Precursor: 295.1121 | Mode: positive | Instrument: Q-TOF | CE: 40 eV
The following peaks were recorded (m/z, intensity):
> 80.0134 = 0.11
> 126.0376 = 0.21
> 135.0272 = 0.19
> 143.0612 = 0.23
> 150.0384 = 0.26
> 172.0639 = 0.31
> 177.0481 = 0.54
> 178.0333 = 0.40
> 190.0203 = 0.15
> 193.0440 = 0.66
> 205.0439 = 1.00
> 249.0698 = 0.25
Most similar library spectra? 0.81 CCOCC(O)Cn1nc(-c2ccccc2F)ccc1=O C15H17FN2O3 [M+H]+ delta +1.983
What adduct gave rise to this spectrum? [M+H]+
Formulas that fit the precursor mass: C14H18N2O3S (+3.4 ppm), C6H14F4N6O3 (-5.2 ppm), C16H16F2O3 (-6.6 ppm), C9H18F4N2O2S (+7.9 ppm), C9H16F2N6OS (-8.9 ppm); 38 CHNOPSFCl formulas within 10 ppm
Molecular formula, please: C14H18N2O3S
Precursor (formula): C14H19N2O3S+
Please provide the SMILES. CCOCC(O)Cn1nc(-c2ccc(C)s2)ccc1=O
